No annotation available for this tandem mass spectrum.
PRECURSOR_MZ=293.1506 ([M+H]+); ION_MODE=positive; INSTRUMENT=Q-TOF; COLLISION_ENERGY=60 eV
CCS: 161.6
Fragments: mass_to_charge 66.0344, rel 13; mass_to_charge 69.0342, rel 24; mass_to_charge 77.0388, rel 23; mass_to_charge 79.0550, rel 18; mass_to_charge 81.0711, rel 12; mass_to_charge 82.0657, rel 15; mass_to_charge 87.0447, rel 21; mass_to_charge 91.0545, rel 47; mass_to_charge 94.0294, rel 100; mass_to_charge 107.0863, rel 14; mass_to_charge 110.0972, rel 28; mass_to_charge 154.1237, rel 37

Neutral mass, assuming [M+H]+: 293.1506 - 1.0073 = 292.1433 Da.
Of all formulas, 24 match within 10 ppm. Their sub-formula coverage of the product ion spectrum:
C8H20N8O2S +1.1 ppm, 100%
C15H20N2O4 +3.5 ppm, 100%
C13H17FN6O -5.0 ppm, 100%
C9H21N6O3P +7.0 ppm, 100%
Result: C15H20N2O4 (+3.5 ppm, RDBE 7). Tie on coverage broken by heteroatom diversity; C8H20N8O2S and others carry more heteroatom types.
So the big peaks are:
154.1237 C9H16NO+, loss of C6H5NO3
110.0972 C7H12N+, loss of C8H9NO4
94.0294 C5H4NO+, loss of C10H17NO3
91.0545 C7H7+, loss of C8H14N2O4
69.0342 C4H5O+, loss of C11H16N2O3
Which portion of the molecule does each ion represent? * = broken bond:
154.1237 *C1CCC(C2CCN(*)CC2)O1
94.0294 *C(=O)c1ccc[nH]1
69.0342 *C1CCC(*)O1
What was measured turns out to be C1CC(C(=O)O)OC1C1CCN(C(=O)c2ccc[nH]2)CC1, i.e. C15H20N2O4.
